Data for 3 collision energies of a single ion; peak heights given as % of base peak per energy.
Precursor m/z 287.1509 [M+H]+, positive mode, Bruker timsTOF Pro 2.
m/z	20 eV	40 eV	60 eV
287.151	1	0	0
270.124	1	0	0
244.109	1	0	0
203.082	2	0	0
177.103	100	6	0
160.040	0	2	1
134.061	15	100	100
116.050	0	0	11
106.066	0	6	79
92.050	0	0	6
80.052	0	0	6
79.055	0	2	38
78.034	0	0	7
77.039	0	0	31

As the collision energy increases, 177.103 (C10H13N2O+) gives way to 134.061 (C8H8NO+) as the dominant ion.
1. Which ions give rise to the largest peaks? 177.103 C10H13N2O+, 134.061 C8H8NO+, 116.050 C8H6N+, 106.066 C7H8N+, 79.055 C6H7+, 77.039 C6H5+
2. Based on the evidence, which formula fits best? C15H18N4O2
3. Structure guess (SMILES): CN(Cc1cccc(C(N)=O)c1)Cc1nnc(C2CC2)o1
4. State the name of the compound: 3-({[(5-cyclopropyl-1,3,4-oxadiazol-2-yl)methyl](methyl)amino}methyl)benzamide
